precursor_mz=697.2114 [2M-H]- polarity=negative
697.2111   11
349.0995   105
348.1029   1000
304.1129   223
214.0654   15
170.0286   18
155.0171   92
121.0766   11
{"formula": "C16H19N3O4S", "smiles": "Cc1ccccc1S(=O)(=O)N1CCCC(n2cc(C(=O)O)cn2)C1", "instrument": "Bruker timsTOF Pro 2", "collision_energy": "20/40/60 eV combined", "ccs": "247.7"}
